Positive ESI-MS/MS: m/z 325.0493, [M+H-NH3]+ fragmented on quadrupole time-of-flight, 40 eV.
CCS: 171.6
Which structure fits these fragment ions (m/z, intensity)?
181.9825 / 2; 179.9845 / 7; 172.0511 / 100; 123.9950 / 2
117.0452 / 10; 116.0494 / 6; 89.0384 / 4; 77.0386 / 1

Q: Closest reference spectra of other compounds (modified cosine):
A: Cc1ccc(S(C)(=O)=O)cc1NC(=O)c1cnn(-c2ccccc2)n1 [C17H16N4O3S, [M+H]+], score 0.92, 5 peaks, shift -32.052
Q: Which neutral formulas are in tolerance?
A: C16H12ClN5O2 (+1.8 ppm), C11H17F2N3O3S2 (+1.9 ppm), C12H17ClFNO7 (+2.4 ppm), C13H16Cl2F3N3 (+3.6 ppm), C18H12FNO5 (-4.0 ppm); 98 CHNOPSFCl formulas within 10 ppm
Q: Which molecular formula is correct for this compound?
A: C16H12ClN5O2
Q: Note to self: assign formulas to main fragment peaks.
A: 179.9845 C8H3ClNO2+; 172.0511 C9H6N3O+; 117.0452 C7H5N2+
Q: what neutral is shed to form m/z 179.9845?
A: C8H7N3
Q: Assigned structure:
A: NC(=O)c1c(Cl)cccc1NC(=O)c1cnn(-c2ccccc2)n1
